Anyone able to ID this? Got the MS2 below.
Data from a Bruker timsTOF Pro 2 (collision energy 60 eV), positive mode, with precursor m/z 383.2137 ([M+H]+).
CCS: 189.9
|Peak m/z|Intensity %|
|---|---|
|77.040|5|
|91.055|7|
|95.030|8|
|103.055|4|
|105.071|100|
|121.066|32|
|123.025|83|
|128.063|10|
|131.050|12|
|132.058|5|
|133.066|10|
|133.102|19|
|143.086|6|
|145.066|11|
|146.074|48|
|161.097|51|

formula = C23H27FN2O2
smiles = Cc1ccc2c(c1)C(NC1CCN(C(=O)c3ccccc3F)CC1)CCCO2
